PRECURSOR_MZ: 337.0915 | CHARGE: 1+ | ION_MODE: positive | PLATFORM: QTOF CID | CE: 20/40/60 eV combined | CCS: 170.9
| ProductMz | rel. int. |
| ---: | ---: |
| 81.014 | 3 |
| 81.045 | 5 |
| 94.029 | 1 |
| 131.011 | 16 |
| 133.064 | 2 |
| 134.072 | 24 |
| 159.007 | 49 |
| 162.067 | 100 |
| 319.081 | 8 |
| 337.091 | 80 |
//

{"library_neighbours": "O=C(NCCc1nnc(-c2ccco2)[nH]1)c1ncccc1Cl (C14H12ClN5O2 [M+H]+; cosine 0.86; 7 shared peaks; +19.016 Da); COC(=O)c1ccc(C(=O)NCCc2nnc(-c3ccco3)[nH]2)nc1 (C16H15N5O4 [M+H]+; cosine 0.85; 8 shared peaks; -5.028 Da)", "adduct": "[M+H]+", "candidate_formulas": "C12H21ClN4OS2 (-0.9 ppm), C19H19Cl2F (-1.7 ppm), C15H11F3N4O2 (+2.4 ppm), C10H18F2O10 (-7.7 ppm); 99 CHNOPSFCl formulas within 10 ppm", "formula": "C15H11F3N4O2", "fragments": "319.081 C15H10F3N4O+, 159.007 C7H2F3O+, 131.011 C6H2F3+", "neutral_losses": "H2O (water) to 319.081", "smiles": "O=C(NCCc1nnc(-c2ccco2)[nH]1)c1c(F)ccc(F)c1F"}
